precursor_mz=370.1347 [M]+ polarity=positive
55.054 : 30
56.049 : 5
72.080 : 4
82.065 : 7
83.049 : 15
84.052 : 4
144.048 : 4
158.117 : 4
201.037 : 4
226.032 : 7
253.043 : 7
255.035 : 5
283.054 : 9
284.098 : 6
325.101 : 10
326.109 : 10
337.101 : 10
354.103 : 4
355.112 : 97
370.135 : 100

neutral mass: 370.1351
candidate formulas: C20H22N2O3S (+0.4 ppm), C10H20F2N8O3S (+1.4 ppm), C25H19FO2 (-4.5 ppm); 53 CHNOPSFCl formulas within 5 ppm
formula: C20H22N2O3S
fragments: 355.112 C19H19N2O3S+, 337.101 C19H17N2O2S+, 326.109 C18H18N2O2S+, 83.049 C5H7O+, 55.054 C4H7+
groups: alcohol; methoxy; nitrile; benzene ring; piperidine; thiophene
smiles: C1CC(O)CCN1c1ccc(C=C(C#N)c2ccc(OC)c(OC)c2)s1
instrument: Orbitrap ID-X
collision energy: stepped or merged NCE 20/45/60
